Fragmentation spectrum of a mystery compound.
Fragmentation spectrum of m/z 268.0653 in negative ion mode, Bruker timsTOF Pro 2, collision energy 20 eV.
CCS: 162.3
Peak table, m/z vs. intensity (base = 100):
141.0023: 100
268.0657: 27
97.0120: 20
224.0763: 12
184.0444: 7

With [M-H]- as the ion type, we get M = 268.0653 + 1.0073 = 269.0726.
Elemental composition C12H15NO4S (+1.5 ppm, RDBE 6), picked from 23 formulas within 10 ppm.
Explained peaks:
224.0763 C11H14NO2S-, loss of carbon dioxide (CO2)
184.0444 C8H10NO2S-, loss of C4H4O2
97.0120 C5H5S-, loss of C7H9NO4
Fragmentation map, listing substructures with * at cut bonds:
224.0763 *CC1CN(C(=O)c2cscc2C)CCO1
184.0444 *OCCN(*)C(=O)c1cscc1C
97.0120 *c1cscc1C
Taken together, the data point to 2-[4-(4-methylthiophene-3-carbonyl)morpholin-2-yl]acetic acid (C12H15NO4S; Cc1cscc1C(=O)N1CCOC(CC(=O)O)C1).
